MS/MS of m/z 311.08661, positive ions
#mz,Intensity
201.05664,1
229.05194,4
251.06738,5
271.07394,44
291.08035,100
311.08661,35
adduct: [M+H]+
formula: C12H9F3N6O
fragments: 291.08035 C12H9F2N6O+; 271.07394 C12H8FN6O+; 251.06738 C12H7N6O+
groups: amide, pyridine, pyrazole, trifluoromethyl
smiles: Cn1cc(NC(=O)c2ccc3nncn3c2)c(C(F)(F)F)n1
instrument: Orbitrap ID-X
collision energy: 30% (normalized)
